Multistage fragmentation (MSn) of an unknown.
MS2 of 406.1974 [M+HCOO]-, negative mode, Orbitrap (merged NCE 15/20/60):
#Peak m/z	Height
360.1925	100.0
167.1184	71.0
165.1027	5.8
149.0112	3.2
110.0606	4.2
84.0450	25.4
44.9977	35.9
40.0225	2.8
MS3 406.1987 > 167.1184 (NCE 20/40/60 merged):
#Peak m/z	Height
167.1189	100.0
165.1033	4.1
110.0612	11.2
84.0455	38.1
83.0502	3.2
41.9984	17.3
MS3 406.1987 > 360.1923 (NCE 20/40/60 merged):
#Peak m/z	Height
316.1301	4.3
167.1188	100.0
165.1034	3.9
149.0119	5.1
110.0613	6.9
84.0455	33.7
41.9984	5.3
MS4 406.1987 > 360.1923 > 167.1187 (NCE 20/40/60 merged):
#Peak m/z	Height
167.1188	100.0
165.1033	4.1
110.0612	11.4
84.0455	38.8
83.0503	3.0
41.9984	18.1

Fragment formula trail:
C20H28N3O6- -(C11H13NO5)-> C9H15N2O-
C20H28N3O6- -(CH2O2)-> C19H26N3O4- -(C10H11NO3)-> C9H15N2O-
FORMULA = C19H27N3O4
SMILES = CCOc1cc(NC(=O)N2CCC(NC(=O)C3CC3)CC2)ccc1OC
